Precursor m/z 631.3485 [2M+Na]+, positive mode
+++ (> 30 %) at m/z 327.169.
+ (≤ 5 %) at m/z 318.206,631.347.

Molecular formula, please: C17H24N2O3
Peak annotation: 327.169 C17H24N2NaO3+
Which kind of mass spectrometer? Bruker timsTOF Pro 2
Which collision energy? 20 eV
Collision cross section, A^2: 262.6
